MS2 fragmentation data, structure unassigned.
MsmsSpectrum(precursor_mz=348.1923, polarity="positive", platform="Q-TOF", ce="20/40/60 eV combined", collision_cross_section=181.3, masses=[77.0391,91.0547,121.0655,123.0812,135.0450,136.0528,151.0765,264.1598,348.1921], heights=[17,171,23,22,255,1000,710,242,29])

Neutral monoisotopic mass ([M+H]+): 348.1923 - 1.0073 = 347.1850 Da
Accurate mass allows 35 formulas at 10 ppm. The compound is C18H25N3O4 (+1.5 ppm, 8 rings plus double bonds).
Reading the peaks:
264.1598 C15H22NO3+, loss of C3H4N2O
151.0765 C9H11O2+, loss of C9H15N3O2
135.0450 C8H7O2+, loss of C10H19N3O2
91.0547 C7H7+, loss of C11H19N3O4; benzyl/tropylium
What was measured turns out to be COc1cccc(CNC(c2nc(C)no2)C2CCOCC2)c1OC, i.e. C18H25N3O4.
Stereochemistry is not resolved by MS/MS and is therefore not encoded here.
